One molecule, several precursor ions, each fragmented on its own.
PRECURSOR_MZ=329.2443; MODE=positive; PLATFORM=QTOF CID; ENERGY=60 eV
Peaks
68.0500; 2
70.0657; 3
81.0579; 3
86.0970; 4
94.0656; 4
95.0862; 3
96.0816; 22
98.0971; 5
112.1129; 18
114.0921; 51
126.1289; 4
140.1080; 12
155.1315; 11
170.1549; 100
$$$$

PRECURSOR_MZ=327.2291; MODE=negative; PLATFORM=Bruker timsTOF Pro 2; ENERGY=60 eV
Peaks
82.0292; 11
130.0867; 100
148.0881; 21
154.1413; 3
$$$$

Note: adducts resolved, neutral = 328.2370 from 329.2443 as [M+H]+, 328.2364 from 327.2291 as [M-H]-.
1. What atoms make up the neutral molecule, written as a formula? C17H32N2O4
2. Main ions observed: from the [M-H]- precursor, 130.0867 C6H12NO2-, 82.0292 C4H4NO-
3. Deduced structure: CC(C)CC(NC(=O)C(C(C)C)N1CC(C)OC(C)C1)C(=O)O
4. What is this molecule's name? (2R)-2-[2-(2,6-dimethylmorpholin-4-yl)-3-methylbutanamido]-4-methylpentanoic acid
